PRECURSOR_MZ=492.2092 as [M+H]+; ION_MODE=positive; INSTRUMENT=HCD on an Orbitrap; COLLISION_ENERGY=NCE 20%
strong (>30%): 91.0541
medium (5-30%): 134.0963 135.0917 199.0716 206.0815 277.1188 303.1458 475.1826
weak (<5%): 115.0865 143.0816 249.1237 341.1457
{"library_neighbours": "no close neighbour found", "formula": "C22H29N5O8", "groups": "ester, amide, carbamate, benzene ring", "smiles": "CCOC(=O)C=CC(=O)N(CC(N)=O)NC(=O)C(C)NC(=O)C(C)NC(=O)OCc1ccccc1"}
